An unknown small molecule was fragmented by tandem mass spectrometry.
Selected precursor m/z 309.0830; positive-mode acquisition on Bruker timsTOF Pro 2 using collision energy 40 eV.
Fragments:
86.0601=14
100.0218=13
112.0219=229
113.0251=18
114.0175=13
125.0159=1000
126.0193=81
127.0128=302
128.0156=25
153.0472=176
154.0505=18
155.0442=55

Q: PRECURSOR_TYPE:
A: [M+H]+
Q: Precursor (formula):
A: C15H18ClN2OS+
Q: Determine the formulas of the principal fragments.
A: 153.0472 C9H10Cl+, 125.0159 C7H6Cl+, 112.0219 C5H6NS+
Q: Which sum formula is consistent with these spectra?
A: C15H17ClN2OS
Q: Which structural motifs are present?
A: amide; benzene ring; thiazole; aryl chloride
Q: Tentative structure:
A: CC(C)(C(=O)NCCc1nccs1)c1ccccc1Cl
